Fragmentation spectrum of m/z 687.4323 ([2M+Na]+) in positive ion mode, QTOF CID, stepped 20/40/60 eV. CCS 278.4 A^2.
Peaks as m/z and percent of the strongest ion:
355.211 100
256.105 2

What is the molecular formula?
C18H28N4O2
State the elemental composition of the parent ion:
C36H56N8NaO4+
Exercise: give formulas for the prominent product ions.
355.211 C18H28N4NaO2+
Which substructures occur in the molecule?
amide; primary amine; urea; benzene ring
Inferred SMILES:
CC(N)c1ccc(C(=O)NCCNC(=O)NC2CCCCC2)cc1
